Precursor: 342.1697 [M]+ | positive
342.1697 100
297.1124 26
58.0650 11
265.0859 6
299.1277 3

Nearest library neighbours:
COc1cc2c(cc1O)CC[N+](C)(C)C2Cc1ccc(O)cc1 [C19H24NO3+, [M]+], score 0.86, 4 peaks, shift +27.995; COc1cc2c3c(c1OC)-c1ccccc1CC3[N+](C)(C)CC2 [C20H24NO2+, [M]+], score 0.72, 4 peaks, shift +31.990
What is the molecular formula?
C20H24NO4+
Determine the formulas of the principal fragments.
299.1277 C18H19O4+, 297.1124 C18H17O4+, 265.0859 C17H13O3+, 58.0650 C3H8N+
Classification:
Alkaloids and derivatives / Aporphines
Resolved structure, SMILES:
COc1ccc2c(c1O)-c1c(O)c(OC)cc3c1C(C2)[N+](C)(C)CC3
Proper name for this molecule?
Magnoflorine
What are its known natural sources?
Thalictrum minus, Phellodendron amurense, Zanthoxylum nitidum, Thalictrum simplex and 129 more
MS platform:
Orbitrap ID-X
Energy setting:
NCE 20
